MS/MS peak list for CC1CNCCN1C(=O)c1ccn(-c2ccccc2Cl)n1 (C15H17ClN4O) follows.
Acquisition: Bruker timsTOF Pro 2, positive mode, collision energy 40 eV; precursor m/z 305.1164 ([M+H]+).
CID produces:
mz: [248.0589, 205.0169, 204.0325, 170.0477, 142.0527, 141.0446]
intensity: [5, 100, 17, 2, 18, 3]
ion: ["C12H11ClN3O+", "C10H6ClN2O+", "C10H7ClN3+", null, "C9H6N2+", "C9H5N2+"]
